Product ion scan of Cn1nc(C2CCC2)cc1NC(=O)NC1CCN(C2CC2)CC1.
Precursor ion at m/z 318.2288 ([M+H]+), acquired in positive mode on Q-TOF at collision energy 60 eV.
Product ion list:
5–30 % | 80.049 [C5H6N+] / 82.065 [C5H8N+] / 96.083 [C6H10N+] / 124.050 [C5H6N3O+] / 124.113 [C8H14N+] / 167.117 [C9H15N2O+]
> 30 % | 124.087 [C6H10N3+] / 150.067 [C7H8N3O+]
